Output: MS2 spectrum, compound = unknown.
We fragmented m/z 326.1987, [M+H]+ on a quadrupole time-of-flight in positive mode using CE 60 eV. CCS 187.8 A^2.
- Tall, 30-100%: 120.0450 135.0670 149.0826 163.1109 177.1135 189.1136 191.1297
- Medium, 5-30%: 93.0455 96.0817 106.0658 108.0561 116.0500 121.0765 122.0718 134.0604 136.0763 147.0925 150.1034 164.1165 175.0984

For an [M+H]+ ion, the uncharged species has mass 326.1987 - 1.0073 = 325.1914 Da.
19 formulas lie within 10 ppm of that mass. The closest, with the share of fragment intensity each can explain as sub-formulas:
C15H24FN5O2 +0.1 ppm, 97%
C18H23N5O +3.6 ppm, 97%
C15H27N5OS -6.8 ppm, 97%
Rather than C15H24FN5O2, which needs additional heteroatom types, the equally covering C18H23N5O is selected (+3.6 ppm, RDBE 10).
Can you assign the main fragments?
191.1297 C10H15N4+, loss of C8H9NO
189.1136 C10H13N4+, loss of C8H11NO
177.1135 C9H13N4+, loss of C9H11NO
149.0826 C7H9N4+, loss of C11H15NO
135.0670 C6H7N4+, loss of C12H17NO
134.0604 C8H8NO+, loss of C10H16N4
121.0765 C7H9N2+, loss of C11H15N3O
120.0450 C7H6NO+, loss of C11H18N4
108.0561 C5H6N3+, loss of C13H18N2O
Conclusion: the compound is Oc1ccc(N2CCN(c3cc(N4CCCC4)ncn3)CC2)cc1, formula C18H23N5O.
